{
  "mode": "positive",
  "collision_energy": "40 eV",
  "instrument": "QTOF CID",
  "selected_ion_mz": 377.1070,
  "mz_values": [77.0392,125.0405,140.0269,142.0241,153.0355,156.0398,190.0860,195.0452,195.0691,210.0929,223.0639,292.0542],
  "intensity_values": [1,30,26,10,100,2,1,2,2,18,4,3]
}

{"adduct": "[M+H]+", "precursor_ion": "C19H19ClFN2O3+", "formula": "C19H18ClFN2O3", "smiles": "CN(Cc1ccc(C(=O)O)cc1F)C1CCN(c2ccccc2Cl)C1=O"}
